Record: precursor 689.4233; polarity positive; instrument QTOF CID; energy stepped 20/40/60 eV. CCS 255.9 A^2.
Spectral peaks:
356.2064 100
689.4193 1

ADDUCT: [2M+Na]+
FORMULA: C17H27N5O2
